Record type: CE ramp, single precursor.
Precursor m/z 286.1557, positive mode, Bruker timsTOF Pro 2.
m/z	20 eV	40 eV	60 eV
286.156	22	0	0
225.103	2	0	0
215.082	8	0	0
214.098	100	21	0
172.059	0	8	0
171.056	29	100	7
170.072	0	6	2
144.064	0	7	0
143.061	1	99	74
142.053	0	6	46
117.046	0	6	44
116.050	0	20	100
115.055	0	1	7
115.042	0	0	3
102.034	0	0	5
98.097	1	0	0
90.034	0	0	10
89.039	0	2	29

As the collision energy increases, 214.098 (C12H12N3O+) gives way to 116.050 (C8H6N+) as the dominant ion.
{"adduct": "[M+H]+", "formula": "C16H19N3O2", "smiles": "c1(C(=O)N2CCOCC2(C)C)cccc(-n2cccn2)c1"}
